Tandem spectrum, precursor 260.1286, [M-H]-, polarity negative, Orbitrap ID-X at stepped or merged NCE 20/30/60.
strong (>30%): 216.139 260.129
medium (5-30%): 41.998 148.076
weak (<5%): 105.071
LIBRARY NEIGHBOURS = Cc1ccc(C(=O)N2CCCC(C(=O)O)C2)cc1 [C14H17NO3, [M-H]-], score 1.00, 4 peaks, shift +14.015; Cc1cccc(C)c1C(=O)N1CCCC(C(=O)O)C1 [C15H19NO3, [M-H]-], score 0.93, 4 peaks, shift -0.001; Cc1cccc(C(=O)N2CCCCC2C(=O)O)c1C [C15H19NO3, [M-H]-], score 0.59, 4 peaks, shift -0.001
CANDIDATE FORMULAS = C13H21F2NS (-1.5 ppm), C9H20N5O2P (+1.6 ppm), C15H19NO3 (-2.4 ppm), C8H19N7OS (-5.0 ppm); 7 CHNOPSFCl formulas within 5 ppm
FORMULA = C15H19NO3
RDBE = 7
SMILES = Cc1cc(C)cc(C(=O)N2CCCC(C(=O)O)C2)c1
